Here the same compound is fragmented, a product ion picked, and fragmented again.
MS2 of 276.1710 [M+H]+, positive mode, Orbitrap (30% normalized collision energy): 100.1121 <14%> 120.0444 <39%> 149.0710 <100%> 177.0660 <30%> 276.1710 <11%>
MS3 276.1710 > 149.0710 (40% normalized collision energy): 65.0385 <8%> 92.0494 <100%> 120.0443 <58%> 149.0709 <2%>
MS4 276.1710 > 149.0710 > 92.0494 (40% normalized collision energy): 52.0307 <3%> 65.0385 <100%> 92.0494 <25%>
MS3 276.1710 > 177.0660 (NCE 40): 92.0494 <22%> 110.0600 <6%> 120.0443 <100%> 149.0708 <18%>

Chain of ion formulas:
C15H22N3O2+ -(C7H13NO)-> C8H9N2O+ -(C2H3NO)-> C6H6N+
C15H22N3O2+ -(C6H13N)-> C9H9N2O2+
1. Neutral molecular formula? C15H21N3O2
2. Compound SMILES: c1(C(=O)NCC(=O)NC2CCCCC2)cccnc1C
